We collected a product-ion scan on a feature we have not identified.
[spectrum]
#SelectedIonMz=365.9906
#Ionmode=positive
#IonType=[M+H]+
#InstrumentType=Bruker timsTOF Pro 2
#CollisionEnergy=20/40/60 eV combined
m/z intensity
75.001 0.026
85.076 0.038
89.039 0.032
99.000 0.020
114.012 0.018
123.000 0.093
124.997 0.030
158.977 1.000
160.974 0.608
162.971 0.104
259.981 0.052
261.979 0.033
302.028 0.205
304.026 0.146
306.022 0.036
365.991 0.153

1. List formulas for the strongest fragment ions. 158.977 C7H5Cl2+; 123.000 C7H4Cl+; 89.039 C7H5+
2. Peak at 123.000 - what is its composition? C7H4Cl+
3. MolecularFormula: C12H13Cl2N3O2S2
4. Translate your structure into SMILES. CCCNc1nnc(S(=O)(=O)Cc2ccc(Cl)cc2Cl)s1
